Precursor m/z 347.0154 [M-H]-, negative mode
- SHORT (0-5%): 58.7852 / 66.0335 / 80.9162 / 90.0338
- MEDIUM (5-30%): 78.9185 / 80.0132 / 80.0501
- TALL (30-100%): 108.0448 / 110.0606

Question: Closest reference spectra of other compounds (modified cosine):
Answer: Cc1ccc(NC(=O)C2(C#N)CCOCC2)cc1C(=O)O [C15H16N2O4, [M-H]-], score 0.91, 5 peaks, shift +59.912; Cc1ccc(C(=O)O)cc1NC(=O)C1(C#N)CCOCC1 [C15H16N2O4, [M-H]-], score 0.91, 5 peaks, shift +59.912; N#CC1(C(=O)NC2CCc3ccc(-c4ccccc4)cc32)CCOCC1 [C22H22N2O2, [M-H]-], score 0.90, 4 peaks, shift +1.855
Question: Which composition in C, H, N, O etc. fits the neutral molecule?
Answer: C14H13BrN4O2
Question: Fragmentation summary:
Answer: 110.0606 C6H8NO-, 108.0448 C6H6NO-, 90.0338 C6H4N-, 80.0501 C5H6N-, 80.0132 C4H2NO-, 78.9185 Br-
Question: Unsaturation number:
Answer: 10
Question: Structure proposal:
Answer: N(C(=O)C1(C#N)CCOCC1)c1cnc2c(Br)cccn12
Question: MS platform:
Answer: Bruker timsTOF Pro 2
Question: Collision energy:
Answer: 60 eV
Question: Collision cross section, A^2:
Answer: 181.9
